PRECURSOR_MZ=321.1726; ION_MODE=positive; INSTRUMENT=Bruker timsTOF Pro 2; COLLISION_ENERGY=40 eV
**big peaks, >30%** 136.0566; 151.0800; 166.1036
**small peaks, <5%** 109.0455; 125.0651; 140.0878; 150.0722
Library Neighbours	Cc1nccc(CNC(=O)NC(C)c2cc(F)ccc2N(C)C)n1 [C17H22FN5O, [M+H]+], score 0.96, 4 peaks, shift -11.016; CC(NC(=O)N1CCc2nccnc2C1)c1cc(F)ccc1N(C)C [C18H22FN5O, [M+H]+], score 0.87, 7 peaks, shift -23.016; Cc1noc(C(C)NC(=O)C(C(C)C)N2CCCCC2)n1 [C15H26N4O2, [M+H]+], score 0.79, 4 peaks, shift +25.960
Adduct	[M+H]+
Neutral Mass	320.1649
Candidate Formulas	C17H25N2O2P (-0.1 ppm), C9H21FN10S (-0.7 ppm), C18H25ClN2O (-0.7 ppm), C16H21FN4O2 (+1.5 ppm), C13H25FN4O2S (-9.1 ppm); 29 CHNOPSFCl formulas within 10 ppm
Formula	C16H21FN4O2
Fragments	166.1036 C10H13FN+; 151.0800 C9H10FN+; 136.0566 C8H7FN+
Smiles	Cc1cc(CNC(=O)NC(C)c2cc(F)ccc2N(C)C)on1
Name	1-{1-[2-(dimethylamino)-5-fluorophenyl]ethyl}-3-[(3-methyl-1,2-oxazol-5-yl)methyl]urea
